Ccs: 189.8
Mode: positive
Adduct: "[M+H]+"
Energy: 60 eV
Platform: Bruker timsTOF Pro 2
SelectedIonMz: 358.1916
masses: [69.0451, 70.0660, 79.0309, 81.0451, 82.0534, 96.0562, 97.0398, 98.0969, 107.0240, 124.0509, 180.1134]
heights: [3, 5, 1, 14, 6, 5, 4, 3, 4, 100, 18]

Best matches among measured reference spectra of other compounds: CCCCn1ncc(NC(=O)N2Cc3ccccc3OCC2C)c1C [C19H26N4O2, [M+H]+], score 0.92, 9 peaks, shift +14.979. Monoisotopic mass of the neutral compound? 357.1835. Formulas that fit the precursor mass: C13H21F2N9O (+1.7 ppm), C15H27N5O3S (+2.4 ppm), C18H23F4N3 (+4.2 ppm), C10H28ClN9OS (+4.8 ppm), C19H29ClFNO2 (-7.7 ppm); 46 CHNOPSFCl formulas within 10 ppm. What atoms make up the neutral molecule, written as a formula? C15H27N5O3S. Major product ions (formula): 180.1134 C9H14N3O+, 124.0509 C5H6N3O+, 107.0240 C5H3N2O+, 97.0398 C4H5N2O+, 96.0562 C4H6N3+, 82.0534 C4H6N2+, 81.0451 C4H5N2+, 70.0660 C4H8N+. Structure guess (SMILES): CCCCn1ncc(NC(=O)N2CCC(S(=O)(=O)NCC)C2)c1C. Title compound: N-(1-butyl-5-methyl-1H-pyrazol-4-yl)-3-(ethylsulfamoyl)pyrrolidine-1-carboxamide.
